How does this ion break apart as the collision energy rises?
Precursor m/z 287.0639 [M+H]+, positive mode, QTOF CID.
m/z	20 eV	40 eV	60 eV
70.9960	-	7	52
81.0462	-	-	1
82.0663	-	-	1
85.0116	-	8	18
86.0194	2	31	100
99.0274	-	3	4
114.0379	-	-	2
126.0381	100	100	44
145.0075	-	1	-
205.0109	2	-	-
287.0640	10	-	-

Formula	C10H14N4O2S2
Smiles	Cc1nc(CNS(=O)(=O)c2cnn(C)c2)sc1C
